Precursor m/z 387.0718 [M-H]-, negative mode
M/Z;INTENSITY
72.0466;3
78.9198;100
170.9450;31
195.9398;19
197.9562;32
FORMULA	C19H21BrN2O2
FRAGMENTS	197.9562 C7H5BrNO-; 195.9398 C7H3BrNO-; 170.9450 C6H4BrO-; 78.9198 Br-
SMILES	CC(C(=O)NC1CCOc2ccc(Br)cc21)C(N)c1ccccc1
NAME	3-amino-N-(6-bromo-3,4-dihydro-2H-1-benzopyran-4-yl)-2-methyl-3-phenylpropanamide
INSTRUMENT	Bruker timsTOF Pro 2
COLLISION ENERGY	60 eV
CCS	184.4
